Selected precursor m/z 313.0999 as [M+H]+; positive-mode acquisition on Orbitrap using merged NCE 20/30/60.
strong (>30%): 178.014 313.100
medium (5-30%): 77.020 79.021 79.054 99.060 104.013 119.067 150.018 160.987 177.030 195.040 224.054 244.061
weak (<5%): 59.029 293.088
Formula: C14H14F2N2O4
Smiles: C=CCC(C)(NC(=O)c1cc2occ(C(=O)O)c2[nH]1)C(F)F
Name: 5-[(1,1-difluoro-2-methylpent-4-en-2-yl)carbamoyl]-4H-furo[3,2-b]pyrrole-3-carboxylic acid
